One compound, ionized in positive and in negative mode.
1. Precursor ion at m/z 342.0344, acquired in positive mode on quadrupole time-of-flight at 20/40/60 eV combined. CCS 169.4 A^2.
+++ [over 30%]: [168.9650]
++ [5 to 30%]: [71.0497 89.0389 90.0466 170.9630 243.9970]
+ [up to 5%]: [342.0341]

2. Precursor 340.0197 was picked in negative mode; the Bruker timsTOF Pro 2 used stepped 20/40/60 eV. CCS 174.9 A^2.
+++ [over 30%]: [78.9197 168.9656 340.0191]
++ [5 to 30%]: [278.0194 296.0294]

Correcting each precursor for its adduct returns 341.0271 from 342.0344 as [M+H]+, 341.0270 from 340.0197 as [M-H]-.
formula: C14H16BrNO4
fragments: from the [M-H]- precursor, 296.0294 C13H15BrNO2-, 278.0194 C13H13BrNO-, 168.9656 C7H6Br-, 78.9197 Br-
smiles: c1ccc(Br)cc1CN(CC(=O)O)C(=O)C1CCCO1
